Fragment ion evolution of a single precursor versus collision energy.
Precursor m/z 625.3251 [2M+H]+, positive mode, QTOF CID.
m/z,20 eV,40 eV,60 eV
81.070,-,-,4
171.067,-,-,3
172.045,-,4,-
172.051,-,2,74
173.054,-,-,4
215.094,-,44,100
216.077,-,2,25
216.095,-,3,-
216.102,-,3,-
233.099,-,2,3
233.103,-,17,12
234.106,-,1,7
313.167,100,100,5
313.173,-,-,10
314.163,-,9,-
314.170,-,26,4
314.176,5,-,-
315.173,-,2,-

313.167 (C17H21N4O2+) is most intense at low collision energy but is overtaken by 215.094 (C11H11N4O+) at high collision energy.
1. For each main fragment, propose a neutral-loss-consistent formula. 313.167 C17H21N4O2+, 233.103 C11H13N4O2+, 216.077 C11H10N3O2+, 215.094 C11H11N4O+, 172.051 C9H6N3O+
2. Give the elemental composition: C17H20N4O2
3. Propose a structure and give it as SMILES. O=C(c1cnn(-c2ccccc2)n1)N1CCOC2CCCCC21
